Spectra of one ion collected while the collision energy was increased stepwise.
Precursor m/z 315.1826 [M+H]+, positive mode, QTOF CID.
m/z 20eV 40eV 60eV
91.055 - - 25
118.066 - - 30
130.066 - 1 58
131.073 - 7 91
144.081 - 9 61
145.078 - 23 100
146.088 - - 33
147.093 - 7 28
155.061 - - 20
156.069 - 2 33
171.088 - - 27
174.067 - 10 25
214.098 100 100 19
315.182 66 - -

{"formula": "C17H22N4O2", "smiles": "O1CCN(C(=O)Nc2cc(C)n(-c3ccc(C)cc3)n2)C(C)C1"}
